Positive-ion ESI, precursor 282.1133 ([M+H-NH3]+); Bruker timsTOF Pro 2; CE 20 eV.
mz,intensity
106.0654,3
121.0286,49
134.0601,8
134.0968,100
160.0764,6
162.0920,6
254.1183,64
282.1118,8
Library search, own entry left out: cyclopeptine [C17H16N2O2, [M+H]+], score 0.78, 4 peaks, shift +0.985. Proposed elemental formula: C17H18N2O3. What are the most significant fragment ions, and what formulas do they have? 254.1183 C16H16NO2+, 160.0764 C10H10NO+, 134.0968 C9H12N+, 134.0601 C8H8NO+, 121.0286 C7H5O2+. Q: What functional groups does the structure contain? amide; benzene ring. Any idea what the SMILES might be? CCc1cccc(NC(=O)COc2ccccc2C(N)=O)c1.
